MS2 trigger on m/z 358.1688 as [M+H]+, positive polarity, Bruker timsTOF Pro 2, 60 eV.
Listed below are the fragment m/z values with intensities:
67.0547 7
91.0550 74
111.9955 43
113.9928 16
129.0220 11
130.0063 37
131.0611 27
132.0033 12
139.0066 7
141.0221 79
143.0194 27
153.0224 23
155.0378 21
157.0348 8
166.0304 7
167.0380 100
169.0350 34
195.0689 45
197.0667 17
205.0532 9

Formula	C20H24ClN3O
Smiles	CCN(Cc1ccccc1)C(=O)C1CCCN(c2ncccc2Cl)C1
Name	N-benzyl-1-(3-chloropyridin-2-yl)-N-ethylpiperidine-3-carboxamide
